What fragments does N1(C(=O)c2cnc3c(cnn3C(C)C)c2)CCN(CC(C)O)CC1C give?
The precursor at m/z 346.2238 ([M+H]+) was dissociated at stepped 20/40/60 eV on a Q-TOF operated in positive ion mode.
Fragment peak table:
ProductMz,INTENSITY
188.083,100
146.035,92
346.224,76
118.040,40
141.139,10
246.124,4
91.029,3
